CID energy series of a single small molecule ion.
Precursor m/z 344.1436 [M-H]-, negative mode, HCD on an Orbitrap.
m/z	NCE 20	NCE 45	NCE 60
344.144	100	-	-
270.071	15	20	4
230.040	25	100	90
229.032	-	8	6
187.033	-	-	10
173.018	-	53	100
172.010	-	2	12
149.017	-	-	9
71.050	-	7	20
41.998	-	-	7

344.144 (C18H22N3O2S-) rules the low-energy spectrum, and 173.018 (C9H5N2S-) rules the high-energy one.
FORMULA: C18H23N3O2S
NAME: (Chimeric precursor selection)
SMILES: CCCCOCCCN1CC(=O)C(c2nc3ccccc3s2)=C1N
